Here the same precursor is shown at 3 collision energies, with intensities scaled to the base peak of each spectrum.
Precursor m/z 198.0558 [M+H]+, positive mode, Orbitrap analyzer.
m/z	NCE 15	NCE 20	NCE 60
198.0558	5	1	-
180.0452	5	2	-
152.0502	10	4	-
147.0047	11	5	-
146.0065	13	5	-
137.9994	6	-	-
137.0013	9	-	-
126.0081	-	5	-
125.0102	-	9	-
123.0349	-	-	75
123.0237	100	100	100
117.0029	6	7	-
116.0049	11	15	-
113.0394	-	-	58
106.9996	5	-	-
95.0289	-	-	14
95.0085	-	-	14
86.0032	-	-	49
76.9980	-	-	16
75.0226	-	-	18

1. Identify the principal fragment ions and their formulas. 123.0237 C7H4FO+, 95.0289 C6H4F+, 75.0226 C6H3+
2. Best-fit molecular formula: C9H8FNO3
3. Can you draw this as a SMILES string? O=C(O)CNC(=O)c1ccccc1F
